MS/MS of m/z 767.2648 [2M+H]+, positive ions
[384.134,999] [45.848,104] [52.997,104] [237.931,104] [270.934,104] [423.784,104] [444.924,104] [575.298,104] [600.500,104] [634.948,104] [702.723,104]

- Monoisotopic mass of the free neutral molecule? 383.1304
- What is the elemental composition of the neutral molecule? C20H21N3O3S
- Instrument: Bruker timsTOF Pro 2
- Which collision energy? 20 eV
- CCS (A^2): 252.3
